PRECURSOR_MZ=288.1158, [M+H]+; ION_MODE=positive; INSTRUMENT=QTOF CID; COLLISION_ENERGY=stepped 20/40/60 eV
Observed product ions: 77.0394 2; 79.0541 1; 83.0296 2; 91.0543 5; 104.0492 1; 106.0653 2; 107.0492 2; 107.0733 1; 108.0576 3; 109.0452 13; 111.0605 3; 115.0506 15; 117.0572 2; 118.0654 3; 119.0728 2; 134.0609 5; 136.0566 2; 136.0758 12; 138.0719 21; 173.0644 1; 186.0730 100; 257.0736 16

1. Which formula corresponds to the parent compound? C12H15F2N3O3
2. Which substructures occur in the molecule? amide; aniline nitrogen; urea; benzene ring
3. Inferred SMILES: CNC(=O)NC(=O)CNc1cccc(OC(F)F)c1C
